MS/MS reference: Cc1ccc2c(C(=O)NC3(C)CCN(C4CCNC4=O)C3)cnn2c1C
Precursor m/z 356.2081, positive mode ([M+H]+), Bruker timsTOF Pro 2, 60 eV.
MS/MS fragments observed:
mass/charge: 173.071 145.077 118.066 117.057 116.050 110.097 104.050 91.055 83.074 77.039
Rel. Int.: 100 28 5 3 3 2 4 6 2 6
label: [C10H9N2O+] [C9H9N2+] [C8H8N+] [C8H7N+] [C8H6N+] [C7H12N+] [C7H6N+] [C7H7+] [C5H9N+] [C6H5+]
Ion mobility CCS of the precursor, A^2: 191.3
